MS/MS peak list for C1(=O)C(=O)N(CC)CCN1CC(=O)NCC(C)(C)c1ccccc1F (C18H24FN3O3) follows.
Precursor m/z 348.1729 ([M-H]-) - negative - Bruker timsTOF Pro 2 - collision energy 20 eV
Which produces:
mz <- c(82.0298, 146.0973, 146.1000, 153.0659, 153.0683, 153.0731, 181.0622, 328.1662)
i <- c(5, 10, 3, 9, 5, 5, 100, 61)
ann <- c("C4H4NO-", "C10H12N-", NA, "C7H9N2O2-", NA, NA, "C8H9N2O3-", "C18H22N3O3-")
